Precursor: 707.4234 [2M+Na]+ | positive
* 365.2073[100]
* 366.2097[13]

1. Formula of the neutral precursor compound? C18H26N6O
2. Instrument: Bruker timsTOF Pro 2
3. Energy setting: 20/40/60 eV combined
4. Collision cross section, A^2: 268.4
